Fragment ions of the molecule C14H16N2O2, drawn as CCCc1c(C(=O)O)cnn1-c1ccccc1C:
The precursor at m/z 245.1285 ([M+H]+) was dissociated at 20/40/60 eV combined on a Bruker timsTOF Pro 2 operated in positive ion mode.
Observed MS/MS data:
> 91.055, 15
> 117.058, 12
> 130.066, 13
> 144.082, 6
> 157.076, 8
> 159.093, 7
> 171.092, 6
> 172.100, 5
> 201.066, 5
> 201.139, 9
> 227.118, 4
> 245.129, 100
Ion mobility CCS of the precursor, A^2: 154.4
